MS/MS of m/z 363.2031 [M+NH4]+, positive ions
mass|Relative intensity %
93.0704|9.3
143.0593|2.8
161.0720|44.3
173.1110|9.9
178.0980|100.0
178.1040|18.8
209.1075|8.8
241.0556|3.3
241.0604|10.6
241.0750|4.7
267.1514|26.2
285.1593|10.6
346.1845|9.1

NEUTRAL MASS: 345.1689
CANDIDATE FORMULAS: C18H23N3O4 (+1.2 ppm), C15H24FN3O5 (-2.1 ppm), C21H22F3N (-3.4 ppm), C17H28ClNO4 (-4.1 ppm), C14H19N9O2 (+9.0 ppm); 48 CHNOPSFCl formulas within 10 ppm
FORMULA: C18H23N3O4
SMILES: NC(=O)N1CCc2ccc(NC(=O)C3(C(=O)O)CCCCCC3)cc21
INSTRUMENT: Bruker timsTOF Pro 2
COLLISION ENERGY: 20/40/60 eV combined
CCS: 190.3
